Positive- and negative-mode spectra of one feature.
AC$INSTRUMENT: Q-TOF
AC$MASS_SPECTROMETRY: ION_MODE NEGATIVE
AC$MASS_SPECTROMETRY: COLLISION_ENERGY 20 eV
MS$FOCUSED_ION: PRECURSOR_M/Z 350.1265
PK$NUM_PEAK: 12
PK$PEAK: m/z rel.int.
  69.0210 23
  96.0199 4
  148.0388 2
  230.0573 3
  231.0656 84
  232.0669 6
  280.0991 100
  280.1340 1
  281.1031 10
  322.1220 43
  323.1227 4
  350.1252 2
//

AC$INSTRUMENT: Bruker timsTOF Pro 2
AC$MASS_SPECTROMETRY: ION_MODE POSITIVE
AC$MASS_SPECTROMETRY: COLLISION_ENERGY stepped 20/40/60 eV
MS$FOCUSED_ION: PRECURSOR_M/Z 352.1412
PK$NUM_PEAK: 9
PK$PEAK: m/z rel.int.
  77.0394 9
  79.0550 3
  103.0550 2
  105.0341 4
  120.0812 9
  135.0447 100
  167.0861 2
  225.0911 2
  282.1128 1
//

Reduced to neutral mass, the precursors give 351.1338 from 350.1265 as [M-H]-, 351.1339 from 352.1412 as [M+H]+.
Formula: C18H17N5O3
Fragments: from the [M+H]+ precursor, 135.0447 C8H7O2+; 120.0812 C8H10N+; 105.0341 C7H5O+; 77.0394 C6H5+
Name: N-[(1,3-dioxaindan-5-yl)methyl]-3-phenyl-2-(1H-1,2,3,4-tetrazol-1-yl)propanamide
Smiles: O=C(NCc1ccc2c(c1)OCO2)C(Cc1ccccc1)n1cnnn1
